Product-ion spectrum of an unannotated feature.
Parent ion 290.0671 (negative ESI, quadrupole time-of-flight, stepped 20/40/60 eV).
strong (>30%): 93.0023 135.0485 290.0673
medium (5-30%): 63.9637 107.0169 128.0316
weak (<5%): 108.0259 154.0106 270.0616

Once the [M-H]- adduct is accounted for, M = 290.0671 + 1.0073 = 291.0744 Da.
How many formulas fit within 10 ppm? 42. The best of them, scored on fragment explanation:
C12H15F2NO3S +1.1 ppm, 100%
C15H14FNO2S +5.0 ppm, 100%
C12H18FNO2S2 -6.6 ppm, 99%
The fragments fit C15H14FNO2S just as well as C12H15F2NO3S, but the true formula is C12H15F2NO3S (+1.1 ppm, RDBE 5).
Proposed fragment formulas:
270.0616 C12H13FNO3S-, loss of hydrogen fluoride (FH)
135.0485 C5H11O2S-, loss of C7H3F2NO
128.0316 C6H4F2N-, loss of C6H10O3S
107.0169 C3H7O2S-, loss of C9H7F2NO
93.0023 C2H5O2S-, loss of C10H9F2NO
63.9637 O2S-, loss of C12H14F2NO
Give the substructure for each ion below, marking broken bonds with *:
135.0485 *C(C)S(=O)(=O)C(C)C
128.0316 *Nc1cc(F)ccc1F
107.0169 *S(=O)(=O)C(C)C
Taken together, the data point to CC(C)S(=O)(=O)C(C)C(=O)Nc1cc(F)ccc1F (C12H15F2NO3S).
